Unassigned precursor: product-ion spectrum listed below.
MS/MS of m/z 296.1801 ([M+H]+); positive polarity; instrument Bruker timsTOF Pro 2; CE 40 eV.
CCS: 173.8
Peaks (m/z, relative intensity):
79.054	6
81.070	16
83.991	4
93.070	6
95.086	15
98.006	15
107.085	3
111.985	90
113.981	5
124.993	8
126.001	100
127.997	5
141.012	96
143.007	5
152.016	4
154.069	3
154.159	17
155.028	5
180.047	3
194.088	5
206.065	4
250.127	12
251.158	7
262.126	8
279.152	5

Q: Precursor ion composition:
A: C15H26N3OS+
Q: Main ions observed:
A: 250.127 C14H20NOS+; 154.159 C10H20N+; 141.012 C5H5N2OS+; 126.001 C5H4NOS+; 111.985 C4H2NOS+; 98.006 C4H4NS+; 95.086 C7H11+; 81.070 C6H9+
Q: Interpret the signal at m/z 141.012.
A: C5H5N2OS+
Q: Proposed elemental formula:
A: C15H25N3OS
Q: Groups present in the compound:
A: amide; primary amine; piperidine; thiazole
Q: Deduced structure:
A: C1CCCN(C(=O)c2csc(CN)n2)C1CCC(C)C
